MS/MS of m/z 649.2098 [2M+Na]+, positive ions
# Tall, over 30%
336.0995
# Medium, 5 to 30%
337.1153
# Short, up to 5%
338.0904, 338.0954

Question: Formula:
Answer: C13H19N3O4S
Question: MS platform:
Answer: Bruker timsTOF Pro 2
Question: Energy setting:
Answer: stepped 20/40/60 eV
Question: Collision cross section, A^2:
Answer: 244.5
